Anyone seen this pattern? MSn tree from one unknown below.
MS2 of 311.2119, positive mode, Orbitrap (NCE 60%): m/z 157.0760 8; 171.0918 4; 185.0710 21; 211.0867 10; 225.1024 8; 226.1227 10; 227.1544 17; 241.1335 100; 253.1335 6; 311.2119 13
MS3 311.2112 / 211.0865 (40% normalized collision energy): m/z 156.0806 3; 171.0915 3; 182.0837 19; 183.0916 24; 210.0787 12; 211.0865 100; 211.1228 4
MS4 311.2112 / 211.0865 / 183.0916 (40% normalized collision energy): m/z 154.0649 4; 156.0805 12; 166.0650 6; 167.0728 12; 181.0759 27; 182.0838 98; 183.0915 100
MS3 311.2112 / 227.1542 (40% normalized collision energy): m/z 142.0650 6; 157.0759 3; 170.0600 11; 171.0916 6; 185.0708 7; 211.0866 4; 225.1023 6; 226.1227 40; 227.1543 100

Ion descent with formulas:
C20H27N2O+, minus C7H16 gives C13H11N2O+, minus CO gives C12H11N2+
C20H27N2O+, minus C5H8O gives C15H19N2+
Precursor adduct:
[M+H]+
From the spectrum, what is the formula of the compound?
C20H26N2O
Proposed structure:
CCCCCNc1c2c(nc3ccccc13)CC(C)(C)CC2=O
